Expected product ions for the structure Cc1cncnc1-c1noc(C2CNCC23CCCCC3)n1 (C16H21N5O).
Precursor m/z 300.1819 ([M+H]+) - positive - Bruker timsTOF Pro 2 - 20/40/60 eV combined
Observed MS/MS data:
67.0543 5
91.0547 4
93.0703 3
95.0859 11
109.1015 4
135.0670 20
137.0964 3
138.1282 10
166.1232 8
257.1397 5
271.1557 6
300.1826 100
CCS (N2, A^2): 176.5
